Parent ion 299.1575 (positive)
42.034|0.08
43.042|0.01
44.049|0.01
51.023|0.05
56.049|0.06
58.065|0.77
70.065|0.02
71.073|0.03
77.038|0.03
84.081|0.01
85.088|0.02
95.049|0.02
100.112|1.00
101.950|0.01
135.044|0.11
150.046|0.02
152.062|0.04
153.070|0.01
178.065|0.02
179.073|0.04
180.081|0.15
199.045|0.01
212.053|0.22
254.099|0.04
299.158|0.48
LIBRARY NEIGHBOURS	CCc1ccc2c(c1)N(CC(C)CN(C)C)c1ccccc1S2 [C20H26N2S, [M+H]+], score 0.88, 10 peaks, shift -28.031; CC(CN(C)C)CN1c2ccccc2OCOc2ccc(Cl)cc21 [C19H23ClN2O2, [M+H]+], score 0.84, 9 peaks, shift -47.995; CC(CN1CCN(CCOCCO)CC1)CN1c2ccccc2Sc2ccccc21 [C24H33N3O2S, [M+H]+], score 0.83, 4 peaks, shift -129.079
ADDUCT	[M+H]+
FORMULA	C18H22N2S
SMILES	CC(CN(C)C)CN1c2ccccc2Sc2ccccc21
NAME	trimeprazine
INSTRUMENT	Orbitrap ID-X, MSn scans merged into one pseudo-MS2
COLLISION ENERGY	merged NCE 20/30/40/60
